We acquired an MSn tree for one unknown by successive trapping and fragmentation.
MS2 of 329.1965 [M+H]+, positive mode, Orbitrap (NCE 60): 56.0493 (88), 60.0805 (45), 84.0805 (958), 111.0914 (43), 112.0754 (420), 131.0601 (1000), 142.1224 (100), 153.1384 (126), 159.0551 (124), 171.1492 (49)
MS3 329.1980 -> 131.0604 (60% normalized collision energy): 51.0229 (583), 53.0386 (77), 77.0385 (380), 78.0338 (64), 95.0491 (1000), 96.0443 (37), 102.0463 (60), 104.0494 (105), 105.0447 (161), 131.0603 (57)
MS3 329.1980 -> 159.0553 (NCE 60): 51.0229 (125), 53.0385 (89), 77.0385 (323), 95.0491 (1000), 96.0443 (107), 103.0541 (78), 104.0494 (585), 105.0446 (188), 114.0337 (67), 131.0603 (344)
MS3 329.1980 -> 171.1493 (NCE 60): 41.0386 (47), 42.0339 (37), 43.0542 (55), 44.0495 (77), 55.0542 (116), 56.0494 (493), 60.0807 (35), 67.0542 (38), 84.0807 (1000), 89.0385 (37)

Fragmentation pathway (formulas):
C18H25N4O2+ -(C10H18N2O2)-> C8H7N2+
C18H25N4O2+ -(C9H18N2O)-> C9H7N2O+
C18H25N4O2+ -(C9H6N2O)-> C9H19N2O+
Question: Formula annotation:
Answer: C18H24N4O2
Question: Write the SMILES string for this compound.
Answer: CCCNC(=O)C1CCCN(C(=O)Cc2ccc3cn[nH]c3c2)C1
Question: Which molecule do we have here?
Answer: 1-[2-(1H-indazol-6-yl)acetyl]-N-propylpiperidine-3-carboxamide
